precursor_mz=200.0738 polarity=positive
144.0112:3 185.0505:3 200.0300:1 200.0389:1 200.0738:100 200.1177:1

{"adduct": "[M+H]+", "formula": "C9H13NO2S", "smiles": "O=C(O)c1sc(C(C)(C)C)nc1C", "instrument": "Orbitrap ID-X", "collision_energy": "20% (normalized)"}
